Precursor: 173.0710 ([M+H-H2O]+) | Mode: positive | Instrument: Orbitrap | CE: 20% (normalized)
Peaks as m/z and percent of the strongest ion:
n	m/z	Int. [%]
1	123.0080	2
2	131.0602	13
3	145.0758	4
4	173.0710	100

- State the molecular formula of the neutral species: C10H10N2O2
- Write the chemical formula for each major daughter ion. 145.0758 C9H9N2+; 131.0602 C8H7N2+
- Name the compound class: Organoheterocyclic compounds > Benzimidazoles
- What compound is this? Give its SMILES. c12ccccc1nc(CCC(=O)O)[nH]2
- Any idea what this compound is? Procodazole
